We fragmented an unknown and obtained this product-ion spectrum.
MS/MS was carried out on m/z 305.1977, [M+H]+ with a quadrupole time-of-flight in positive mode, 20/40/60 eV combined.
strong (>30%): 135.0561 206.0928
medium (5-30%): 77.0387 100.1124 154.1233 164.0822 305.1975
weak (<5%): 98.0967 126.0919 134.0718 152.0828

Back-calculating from [M+H]+, 305.1977 - 1.0073 yields a neutral mass of 304.1904 Da.
Only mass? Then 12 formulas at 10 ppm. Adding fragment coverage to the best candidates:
C9H24N10S -0.6 ppm, 88%
C16H24N4O2 +1.6 ppm, 100%
C14H29N2O3P -3.8 ppm, 56%
C11H25ClN8 +4.4 ppm, 97%
C14H23F3N4 +9.7 ppm, 58%
Fragments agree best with C16H24N4O2, which has 7 rings plus double bonds and a +1.6 ppm error.
Observed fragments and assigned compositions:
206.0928 C10H12N3O2+, loss of C6H13N
164.0822 C8H10N3O+, loss of C8H15NO
154.1233 C9H16NO+, loss of C7H9N3O
135.0561 C7H7N2O+, loss of C9H18N2O
100.1124 C6H14N+, loss of C10H11N3O2
Proposed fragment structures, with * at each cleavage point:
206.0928 *C(=O)CCNC(=O)c1cc(C2CC2)[nH]n1
164.0822 *CNC(=O)c1cc(C2CC2)[nH]n1
154.1233 *CCC(=O)N1CCCCC1C
135.0561 *C(=O)c1cc(C2CC2)[nH]n1
Assigned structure CC1CCCCN1C(=O)CCNC(=O)c1cc(C2CC2)[nH]n1; molecular formula C16H24N4O2.
Note: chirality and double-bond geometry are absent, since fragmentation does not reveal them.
